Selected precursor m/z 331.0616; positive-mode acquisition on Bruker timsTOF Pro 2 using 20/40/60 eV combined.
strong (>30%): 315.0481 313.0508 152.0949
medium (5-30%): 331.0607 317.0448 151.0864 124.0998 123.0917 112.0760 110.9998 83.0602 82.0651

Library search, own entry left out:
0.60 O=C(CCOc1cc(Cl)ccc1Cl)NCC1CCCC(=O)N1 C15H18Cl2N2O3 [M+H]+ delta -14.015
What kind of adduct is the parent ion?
[M+H]+
exact_mass_neutral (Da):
330.0538
Formula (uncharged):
C14H16Cl2N2O3
Which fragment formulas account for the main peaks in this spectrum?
313.0508 C14H15Cl2N2O2+, 152.0949 C8H12N2O+, 151.0864 C8H11N2O+, 124.0998 C7H12N2+, 123.0917 C7H11N2+, 112.0760 C6H10NO+, 110.9998 C6H4Cl+, 82.0651 C5H8N+
Q: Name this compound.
2-(2,4-dichlorophenoxy)-N-{[(2R)-6-oxopiperidin-2-yl]methyl}acetamide
Molecular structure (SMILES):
O=C(COc1ccc(Cl)cc1Cl)NCC1CCCC(=O)N1
